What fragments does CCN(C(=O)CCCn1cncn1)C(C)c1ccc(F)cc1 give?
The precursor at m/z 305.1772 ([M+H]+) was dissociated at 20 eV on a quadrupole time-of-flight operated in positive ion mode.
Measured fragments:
114.092 (100), 123.061 (40), 183.124 (8), 236.145 (26)
